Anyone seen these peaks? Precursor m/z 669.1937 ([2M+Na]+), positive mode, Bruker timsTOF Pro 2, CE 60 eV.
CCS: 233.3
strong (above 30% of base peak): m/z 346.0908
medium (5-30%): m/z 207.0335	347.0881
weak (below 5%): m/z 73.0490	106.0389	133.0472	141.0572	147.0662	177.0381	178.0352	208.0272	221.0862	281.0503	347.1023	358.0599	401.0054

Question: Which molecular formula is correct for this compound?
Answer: C16H13N5O3
Question: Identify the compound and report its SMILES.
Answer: O=C(Cn1c(-c2ncccn2)noc1=O)N1CCc2ccccc21
